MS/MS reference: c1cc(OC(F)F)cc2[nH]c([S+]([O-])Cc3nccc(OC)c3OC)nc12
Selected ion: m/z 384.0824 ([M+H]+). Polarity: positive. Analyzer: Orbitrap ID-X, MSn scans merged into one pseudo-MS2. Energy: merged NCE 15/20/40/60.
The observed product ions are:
[200.037, 100] [138.055, 63] [153.078, 26] [139.009, 17] [167.004, 16] [110.006, 16] [154.050, 13] [110.060, 11] [136.039, 8] [107.073, 6] [67.042, 5] [138.001, 5] [67.018, 5] [96.044, 5] [156.011, 4] [92.049, 4] [182.027, 4] [78.034, 4] [168.065, 4] [152.070, 4]
